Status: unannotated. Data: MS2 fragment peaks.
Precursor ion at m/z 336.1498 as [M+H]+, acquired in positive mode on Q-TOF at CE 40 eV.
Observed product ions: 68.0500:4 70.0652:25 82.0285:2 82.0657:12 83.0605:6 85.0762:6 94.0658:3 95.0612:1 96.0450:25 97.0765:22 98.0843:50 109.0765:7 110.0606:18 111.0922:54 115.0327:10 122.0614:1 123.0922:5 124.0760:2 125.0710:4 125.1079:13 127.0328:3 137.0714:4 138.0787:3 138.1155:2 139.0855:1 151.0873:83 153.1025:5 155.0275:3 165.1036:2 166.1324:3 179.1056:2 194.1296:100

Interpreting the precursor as [M+H]+ gives M = 336.1498 - 1.0073, i.e. 335.1425 Da.
Of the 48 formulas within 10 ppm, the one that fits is C15H21N5O2S (+2.8 ppm, RDBE 8).
Can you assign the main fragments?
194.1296 C10H16N3O+, loss of C5H6N2OS
151.0873 C8H11N2O+, loss of C7H11N3OS
125.1079 C7H13N2+, loss of C8H9N3O2S
111.0922 C6H11N2+, loss of C9H11N3O2S
110.0606 C6H8NO+, loss of C9H14N4OS
98.0843 C5H10N2+, loss of C10H12N3O2S
97.0765 C5H9N2+, loss of C10H13N3O2S
96.0450 C5H6NO+, loss of C10H16N4OS
70.0652 C4H8N+, loss of C11H14N4O2S
The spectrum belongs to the C15H21N5O2S compound N1(Cc2cc(C)no2)CCN(CC(=O)Nc2nc(C)cs2)CC1.
Closely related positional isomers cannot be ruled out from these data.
